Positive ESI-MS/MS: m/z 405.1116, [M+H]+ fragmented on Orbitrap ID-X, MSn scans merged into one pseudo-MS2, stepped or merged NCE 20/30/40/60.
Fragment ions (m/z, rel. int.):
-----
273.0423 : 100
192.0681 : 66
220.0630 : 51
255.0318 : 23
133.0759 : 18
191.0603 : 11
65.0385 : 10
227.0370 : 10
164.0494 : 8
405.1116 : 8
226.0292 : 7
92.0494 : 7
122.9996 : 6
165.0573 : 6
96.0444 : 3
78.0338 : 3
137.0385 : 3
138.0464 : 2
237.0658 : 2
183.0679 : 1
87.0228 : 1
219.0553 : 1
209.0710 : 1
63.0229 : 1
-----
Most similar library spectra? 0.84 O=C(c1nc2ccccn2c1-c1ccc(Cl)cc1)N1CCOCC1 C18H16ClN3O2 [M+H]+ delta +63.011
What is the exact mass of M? 404.1040
Formulas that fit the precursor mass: C22H17ClN4O2 (+0.8 ppm), C12H15ClF2N10O2 (+1.8 ppm), C21H21ClO6 (+4.1 ppm); 101 CHNOPSFCl formulas within 5 ppm
Neutral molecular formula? C22H17ClN4O2
Interpret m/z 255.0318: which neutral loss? C8H10N2O
Q: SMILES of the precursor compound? c1(Cl)ccc(-c2c(C(=O)Nc3ccc(NC(C)=O)cc3)nc3ccccn23)cc1
Molecule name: 3-(4-CHLOROPHENYL)-N-(4-ACETAMIDOPHENYL)IMIDAZO[1,2-A]PYRIDINE-2-CARBOXAMIDE
